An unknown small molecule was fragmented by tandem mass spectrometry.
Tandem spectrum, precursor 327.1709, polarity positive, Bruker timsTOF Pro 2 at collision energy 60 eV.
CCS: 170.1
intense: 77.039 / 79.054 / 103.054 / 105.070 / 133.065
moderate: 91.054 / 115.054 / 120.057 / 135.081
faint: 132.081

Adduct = [M+H]+
Neutral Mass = 326.1630
Precursor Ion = C19H23N2O3+
Fragments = 135.081 C9H11O+, 133.065 C9H9O+, 115.054 C9H7+, 105.070 C8H9+, 103.054 C8H7+, 91.054 C7H7+, 79.054 C6H7+, 77.039 C6H5+
Diagnostic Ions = 91.054 = benzyl/tropylium, 77.039 = phenyl
Formula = C19H22N2O3
Rdbe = 10
Groups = alcohol, methoxy, urea, benzene ring
Smiles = c1ccc(OC)cc1CCNC(=O)NC1c2ccccc2CC1O
